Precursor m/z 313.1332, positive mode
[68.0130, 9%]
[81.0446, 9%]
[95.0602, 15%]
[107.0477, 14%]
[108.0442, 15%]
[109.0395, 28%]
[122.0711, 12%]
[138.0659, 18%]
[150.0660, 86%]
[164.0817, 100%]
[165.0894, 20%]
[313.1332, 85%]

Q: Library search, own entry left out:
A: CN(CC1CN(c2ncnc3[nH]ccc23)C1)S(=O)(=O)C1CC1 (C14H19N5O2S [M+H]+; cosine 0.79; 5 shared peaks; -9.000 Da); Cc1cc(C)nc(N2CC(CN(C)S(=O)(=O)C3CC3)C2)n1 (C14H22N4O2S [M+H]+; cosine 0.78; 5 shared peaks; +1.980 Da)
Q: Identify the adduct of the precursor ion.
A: [M+H]+
Q: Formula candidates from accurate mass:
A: C13H26ClO4P (+0.6 ppm), C13H20N4O3S (+1.0 ppm), C13H18ClFN6 (-2.0 ppm), C14H13FN8 (+3.9 ppm), C12H25ClN2O3S (-4.9 ppm); 21 CHNOPSFCl formulas within 5 ppm
Q: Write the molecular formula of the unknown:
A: C13H20N4O3S
Q: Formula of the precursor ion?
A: C13H21N4O3S+
Q: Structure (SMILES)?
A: COc1ccnc(N2CC(CN(C)S(=O)(=O)C3CC3)C2)n1
Q: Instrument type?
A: Orbitrap ID-X, MSn scans merged into one pseudo-MS2
Q: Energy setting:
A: NCE 20/40/45/60 merged
